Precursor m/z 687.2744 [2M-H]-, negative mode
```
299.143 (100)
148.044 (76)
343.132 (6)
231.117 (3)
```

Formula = C15H24N2O5S
Precursor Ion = C30H47N4O10S2-
Fragments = 343.132 C15H23N2O5S-, 299.143 C14H23N2O3S-, 148.044 C5H10NO2S-
Rdbe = 5
Smiles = C1CCC(S(=O)(=O)NC2CCCC2)CN1C(=O)C1(C(=O)O)CC1
Name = 1-[3-(cyclopentylsulfamoyl)piperidine-1-carbonyl]cyclopropane-1-carboxylic acid
Instrument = Bruker timsTOF Pro 2
Collision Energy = 60 eV
Ccs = 237.5
